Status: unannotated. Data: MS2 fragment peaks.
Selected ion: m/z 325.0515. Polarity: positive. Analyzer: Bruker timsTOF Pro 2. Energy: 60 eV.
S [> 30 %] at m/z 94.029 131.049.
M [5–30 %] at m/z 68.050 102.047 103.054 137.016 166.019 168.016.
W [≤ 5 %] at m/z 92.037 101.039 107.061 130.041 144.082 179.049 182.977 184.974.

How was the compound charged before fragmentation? [M+H]+
Precursor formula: C15H15Cl2N2O2+
Can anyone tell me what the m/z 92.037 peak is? C5H4N2+
How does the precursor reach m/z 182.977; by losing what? C6H10N2O2
Best-fit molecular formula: C15H14Cl2N2O2
Resolved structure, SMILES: CN(C(=O)c1cc[nH]c1)C1c2cc(Cl)cc(Cl)c2CC1O
